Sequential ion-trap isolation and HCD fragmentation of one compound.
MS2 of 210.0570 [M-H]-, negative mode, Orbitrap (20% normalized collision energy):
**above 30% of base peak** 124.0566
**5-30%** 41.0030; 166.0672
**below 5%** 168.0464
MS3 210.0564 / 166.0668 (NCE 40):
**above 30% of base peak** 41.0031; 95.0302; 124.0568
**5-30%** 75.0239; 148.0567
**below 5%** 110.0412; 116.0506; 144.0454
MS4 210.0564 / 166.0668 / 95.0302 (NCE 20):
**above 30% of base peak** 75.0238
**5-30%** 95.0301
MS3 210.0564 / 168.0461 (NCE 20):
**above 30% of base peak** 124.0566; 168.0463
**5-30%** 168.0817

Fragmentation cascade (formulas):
C10H9FNO3-, minus CO2 gives C9H9FNO-, minus C3H5NO gives C6H4F-
C10H9FNO3-, minus C2H2O gives C8H7FNO2-
Q: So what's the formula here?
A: C10H10FNO3
Q: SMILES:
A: CC(=O)N(C)c1c(F)cccc1C(=O)O
Q: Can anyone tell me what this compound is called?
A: 3-fluoro-2-(N-methylacetamido)benzoic acid
